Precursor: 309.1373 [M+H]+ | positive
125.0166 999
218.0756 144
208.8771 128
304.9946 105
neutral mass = 308.1292
formula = C16H21ClN2O2
smiles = N(CC=C(C)C)(Cc1ccc(Cl)cc1)C(=O)CNC(C)=O
instrument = Bruker timsTOF Pro 2
collision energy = 20 eV
ccs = 251.6
